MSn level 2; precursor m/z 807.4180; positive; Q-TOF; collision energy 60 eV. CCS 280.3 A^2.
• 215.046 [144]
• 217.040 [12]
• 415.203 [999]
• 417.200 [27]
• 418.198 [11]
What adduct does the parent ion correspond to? [2M+Na]+
Give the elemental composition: C21H32N2O3S
What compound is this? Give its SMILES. CC(C)(C)c1ccc(C2(NC(=O)CN3CCS(=O)(=O)CC3)CCCC2)cc1
